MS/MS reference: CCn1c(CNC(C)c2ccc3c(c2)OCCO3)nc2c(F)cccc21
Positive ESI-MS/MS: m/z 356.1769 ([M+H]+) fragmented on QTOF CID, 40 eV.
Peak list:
BIG PEAKS, above 30% of base peak: 163.0763 [C10H11O2+] | MID-SIZE PEAKS, 5-30%: 91.0549; 119.0498; 177.0829 [C10H10FN2+] | SMALL PEAKS, below 5%: 194.1093 [C10H13FN3+]
Collision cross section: 174.5
